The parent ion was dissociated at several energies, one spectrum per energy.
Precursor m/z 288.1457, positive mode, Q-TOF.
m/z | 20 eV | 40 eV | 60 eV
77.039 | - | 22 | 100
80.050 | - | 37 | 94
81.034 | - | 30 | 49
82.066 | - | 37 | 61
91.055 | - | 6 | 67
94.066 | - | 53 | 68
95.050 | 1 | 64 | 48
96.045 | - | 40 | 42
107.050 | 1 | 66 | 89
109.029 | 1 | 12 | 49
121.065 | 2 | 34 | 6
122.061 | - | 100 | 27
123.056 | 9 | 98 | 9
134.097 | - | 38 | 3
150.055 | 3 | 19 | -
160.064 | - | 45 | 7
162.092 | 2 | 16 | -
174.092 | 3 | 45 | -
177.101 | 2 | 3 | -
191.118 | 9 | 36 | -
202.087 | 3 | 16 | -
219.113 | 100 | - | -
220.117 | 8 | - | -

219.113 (C12H15N2O2+) is most intense at low collision energy but is overtaken by 77.039 (C6H5+) at high collision energy.
Adduct: [M+H]+
Fragments: 219.113 C12H15N2O2+, 202.087 C12H12NO2+, 191.118 C11H15N2O+, 174.092 C11H12NO+, 162.092 C10H12NO+, 150.055 C8H8NO2+, 123.056 C6H7N2O+, 122.061 C7H8NO+
Formula: C14H17N5O2
Smiles: NC12CCC1CN(C(=O)c1ccc(Cn3ccnn3)o1)C2
